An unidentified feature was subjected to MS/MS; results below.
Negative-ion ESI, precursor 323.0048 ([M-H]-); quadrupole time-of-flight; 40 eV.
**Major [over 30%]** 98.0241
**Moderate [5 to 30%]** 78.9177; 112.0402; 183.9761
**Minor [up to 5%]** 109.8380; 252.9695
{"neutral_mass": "324.0110", "precursor_ion": "C13H12BrN2O3-", "fragments": "183.9761 C7H7BrN-, 112.0402 C5H6NO2-, 98.0241 C4H4NO2-, 78.9177 Br-", "diagnostic_ions": "78.9177 = bromide", "formula": "C13H13BrN2O3", "rdbe": "8", "groups": "amide; imide; benzene ring; aryl bromide", "smiles": "Cc1cc(NC(=O)CN2C(=O)CCC2=O)ccc1Br"}
